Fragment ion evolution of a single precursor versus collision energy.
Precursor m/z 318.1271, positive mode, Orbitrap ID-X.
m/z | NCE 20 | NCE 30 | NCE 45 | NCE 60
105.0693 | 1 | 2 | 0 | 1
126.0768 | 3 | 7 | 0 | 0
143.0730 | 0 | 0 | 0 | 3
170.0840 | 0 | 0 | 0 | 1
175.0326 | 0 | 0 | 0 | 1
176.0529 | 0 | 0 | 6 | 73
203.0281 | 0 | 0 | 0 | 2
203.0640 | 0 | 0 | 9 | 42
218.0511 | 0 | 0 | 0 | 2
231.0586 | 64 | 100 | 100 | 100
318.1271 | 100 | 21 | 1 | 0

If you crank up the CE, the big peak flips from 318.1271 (C16H20N3O2S+) to 231.0586 (C12H11N2OS+).
Question: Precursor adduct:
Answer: [M+H]+
Question: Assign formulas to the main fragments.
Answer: 231.0586 C12H11N2OS+, 203.0640 C11H11N2S+
Question: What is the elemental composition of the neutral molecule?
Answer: C16H19N3O2S
Question: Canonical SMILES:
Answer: N1(C(=O)c2cc3c4c(sc3nc2N)CCCC4)CCOCC1
